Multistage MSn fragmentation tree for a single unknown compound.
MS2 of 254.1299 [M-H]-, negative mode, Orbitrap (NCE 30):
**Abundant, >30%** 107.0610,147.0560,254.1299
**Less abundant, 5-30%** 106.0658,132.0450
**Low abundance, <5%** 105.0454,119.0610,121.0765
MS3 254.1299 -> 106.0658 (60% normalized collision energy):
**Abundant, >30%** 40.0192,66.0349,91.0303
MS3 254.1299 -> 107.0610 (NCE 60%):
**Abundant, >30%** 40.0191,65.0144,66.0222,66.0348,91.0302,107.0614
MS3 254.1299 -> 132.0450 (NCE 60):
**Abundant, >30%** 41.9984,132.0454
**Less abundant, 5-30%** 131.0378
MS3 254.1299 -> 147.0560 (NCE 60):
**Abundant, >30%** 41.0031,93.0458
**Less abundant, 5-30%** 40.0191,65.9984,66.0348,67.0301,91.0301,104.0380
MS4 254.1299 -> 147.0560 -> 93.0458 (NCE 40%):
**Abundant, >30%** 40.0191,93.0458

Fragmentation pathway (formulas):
C15H16N3O- -(C8H8N2O)-> C7H8N-
C15H16N3O- -(C9H9NO)-> C6H7N2-
C15H16N3O- -(C7H10N2)-> C8H6NO-
C15H16N3O- -(C7H9N)-> C8H7N2O- -(C3H2O)-> C5H5N2-
Formula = C15H17N3O
Smiles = Cc1ccccc1NC(=O)Cn1ccnc1C1CC1
